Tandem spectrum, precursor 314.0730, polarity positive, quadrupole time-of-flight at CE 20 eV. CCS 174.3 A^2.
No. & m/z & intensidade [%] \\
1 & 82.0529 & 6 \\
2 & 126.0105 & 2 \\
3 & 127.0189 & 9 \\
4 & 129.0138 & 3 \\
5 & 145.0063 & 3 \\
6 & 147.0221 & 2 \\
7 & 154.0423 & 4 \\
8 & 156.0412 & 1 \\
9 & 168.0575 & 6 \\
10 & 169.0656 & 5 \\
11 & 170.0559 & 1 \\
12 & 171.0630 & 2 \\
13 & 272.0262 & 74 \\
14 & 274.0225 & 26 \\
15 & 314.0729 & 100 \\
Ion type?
[M+H]+
Which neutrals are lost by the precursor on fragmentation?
C3H6 (propene) to 272.0262
What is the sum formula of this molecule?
C13H16ClN3O2S
Q: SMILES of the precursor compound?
CC(C)N(c1ccc(Cl)cc1)S(=O)(=O)c1cnn(C)c1
